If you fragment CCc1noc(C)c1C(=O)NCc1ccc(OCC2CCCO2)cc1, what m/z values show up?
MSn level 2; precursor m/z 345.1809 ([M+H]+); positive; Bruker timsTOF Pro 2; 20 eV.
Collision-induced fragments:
(147.081; 100) "C10H11O+"
(191.107; 76) "C12H15O2+"
(83.049; 49) "C5H7O+"
(173.097; 17) "C12H13O+"
(163.112; 16) "C11H15O+"
(138.055; 14) "C7H8NO2+"
(85.065; 13) "C5H9O+"
(121.065; 13) "C8H9O+"
(107.049; 13) "C7H7O+"
Collision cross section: 177.9
